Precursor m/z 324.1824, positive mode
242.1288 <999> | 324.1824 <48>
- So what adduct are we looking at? [M+H]+
- what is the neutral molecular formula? C18H21N5O
- What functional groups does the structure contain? amide; benzene ring; pyrrolidine; imidazole
- Please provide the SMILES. Cc1nccn1CC1CCCN1C(=O)c1ccc2c(c1)ncn2C
- MS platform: Orbitrap ID-X
- Collision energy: 20% (normalized)
